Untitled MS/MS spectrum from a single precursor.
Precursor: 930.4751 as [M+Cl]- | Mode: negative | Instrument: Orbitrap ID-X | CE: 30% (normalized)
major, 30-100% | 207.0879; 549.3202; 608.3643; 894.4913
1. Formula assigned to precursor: C47H65ClN11O7-
2. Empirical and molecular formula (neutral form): C47H65N11O7
3. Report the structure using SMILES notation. CC(=O)NC(Cc1ccccc1)C(=O)NC1CCCNC(=O)C(CCCN=C(N)N)NC(=O)C(Cc2c[nH]c3ccccc23)NC(=O)C(CC2CCCCC2)NC(=O)C2CCCN2C1=O
4. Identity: PMX-53
